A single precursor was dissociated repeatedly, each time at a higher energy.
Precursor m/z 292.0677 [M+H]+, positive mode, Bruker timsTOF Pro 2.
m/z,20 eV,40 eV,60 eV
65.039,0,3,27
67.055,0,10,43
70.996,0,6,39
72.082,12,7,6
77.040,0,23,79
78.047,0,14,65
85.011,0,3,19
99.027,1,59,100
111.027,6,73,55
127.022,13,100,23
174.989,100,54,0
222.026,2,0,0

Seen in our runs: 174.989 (C6H7O2S2+) tops the low-energy scan, 99.027 (C5H7S+) tops the high-energy scan.
Formula: C11H17NO4S2
Smiles: Cc1cc(C)c(S(=O)(=O)N(CC(=O)O)C(C)C)s1
